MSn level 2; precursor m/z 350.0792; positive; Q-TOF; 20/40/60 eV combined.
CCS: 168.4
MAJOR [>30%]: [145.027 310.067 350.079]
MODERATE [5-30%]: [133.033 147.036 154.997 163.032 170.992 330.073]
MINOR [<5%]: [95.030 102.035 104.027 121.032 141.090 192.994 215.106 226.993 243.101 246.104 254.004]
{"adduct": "[M+H]+", "neutral_mass": "349.0708", "formula": "C13H14F3N3O3S", "fragments": "330.073 C13H14F2N3O3S+, 310.067 C13H13FN3O3S+, 254.004 C9H5FN3O3S+, 145.027 C7H4F3+", "smiles": "CC(C)(C)c1nc(NS(=O)(=O)c2ccccc2C(F)(F)F)no1"}
